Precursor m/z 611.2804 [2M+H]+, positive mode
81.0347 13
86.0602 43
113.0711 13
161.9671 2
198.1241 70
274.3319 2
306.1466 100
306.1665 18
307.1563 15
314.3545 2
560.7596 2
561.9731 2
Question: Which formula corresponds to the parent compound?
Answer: C15H19N3O4
Question: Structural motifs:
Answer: amide, morpholine, furan
Question: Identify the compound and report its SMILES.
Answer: CC(C)c1nnc(C2COCCN2C(=O)Cc2ccoc2)o1
Question: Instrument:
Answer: Bruker timsTOF Pro 2
Question: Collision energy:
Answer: 40 eV
Question: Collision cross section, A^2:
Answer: 236.0
